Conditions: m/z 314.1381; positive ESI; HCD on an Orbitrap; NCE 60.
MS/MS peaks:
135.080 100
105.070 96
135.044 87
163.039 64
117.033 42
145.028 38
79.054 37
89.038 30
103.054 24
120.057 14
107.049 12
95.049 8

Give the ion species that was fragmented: [M+H]+. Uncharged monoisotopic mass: 313.1314. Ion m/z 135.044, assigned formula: C8H7O2+. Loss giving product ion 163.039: C9H13NO. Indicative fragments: 163.039 = caffeoyl acylium, 107.049 = hydroxybenzyl. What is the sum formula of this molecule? C18H19NO4. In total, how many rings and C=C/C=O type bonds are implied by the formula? 10. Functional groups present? amide; phenol; methoxy; benzene ring. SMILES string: COc1ccc(CCNC(=O)C=Cc2ccc(O)c(O)c2)cc1. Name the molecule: N-Caffeoyl O-methyltyramine.
